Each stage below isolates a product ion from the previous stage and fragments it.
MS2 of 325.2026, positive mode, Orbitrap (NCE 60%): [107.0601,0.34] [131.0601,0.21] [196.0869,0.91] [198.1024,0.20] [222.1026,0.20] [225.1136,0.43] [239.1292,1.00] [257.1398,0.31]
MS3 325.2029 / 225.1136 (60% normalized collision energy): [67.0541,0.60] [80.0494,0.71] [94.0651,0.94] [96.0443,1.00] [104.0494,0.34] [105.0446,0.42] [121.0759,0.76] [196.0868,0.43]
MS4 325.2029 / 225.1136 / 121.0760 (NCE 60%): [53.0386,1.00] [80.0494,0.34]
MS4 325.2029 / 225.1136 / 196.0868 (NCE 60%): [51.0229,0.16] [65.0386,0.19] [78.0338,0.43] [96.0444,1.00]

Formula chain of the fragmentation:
C19H25N4O+, minus C6H12O gives C13H13N4+, minus C6H4N2 gives C7H9N2+
C19H25N4O+, minus C6H12O gives C13H13N4+, minus CH3N gives C12H10N3+
What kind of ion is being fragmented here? [M+H]+
Which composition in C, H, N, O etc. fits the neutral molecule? C19H24N4O
Deduced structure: CC(C)C1CN(c2nc(-c3ccccn3)nc3c2CCC3)CCO1
